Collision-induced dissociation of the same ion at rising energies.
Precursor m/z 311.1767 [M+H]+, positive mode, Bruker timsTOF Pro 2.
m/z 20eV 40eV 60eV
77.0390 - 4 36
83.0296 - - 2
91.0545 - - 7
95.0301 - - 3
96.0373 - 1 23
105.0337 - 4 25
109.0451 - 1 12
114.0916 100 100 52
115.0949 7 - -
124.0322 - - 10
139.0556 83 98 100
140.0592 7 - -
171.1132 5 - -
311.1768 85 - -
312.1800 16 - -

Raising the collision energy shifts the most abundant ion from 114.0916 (C6H12NO+) to 139.0556 (C8H8FO+).
Can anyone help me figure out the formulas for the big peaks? 139.0556 C8H8FO+; 124.0322 C7H5FO+; 114.0916 C6H12NO+; 109.0451 C7H6F+; 105.0337 C7H5O+; 96.0373 C6H5F+; 77.0390 C6H5+
Which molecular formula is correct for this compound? C16H23FN2O3
Please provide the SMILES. COc1ccc(CN(C)C(=O)CN2CCOCC2C)cc1F
